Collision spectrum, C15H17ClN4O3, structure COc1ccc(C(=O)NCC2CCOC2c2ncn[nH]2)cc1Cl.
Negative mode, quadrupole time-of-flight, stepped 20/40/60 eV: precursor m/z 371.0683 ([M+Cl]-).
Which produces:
• 335.092: I = 1.00 <C15H16ClN4O3->
• 108.057: I = 0.15 <C5H6N3->
• 138.067: I = 0.07 <C6H8N3O->
• 184.016: I = 0.06
• 96.021: I = 0.02 <C3H2N3O->
CCS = 258.7
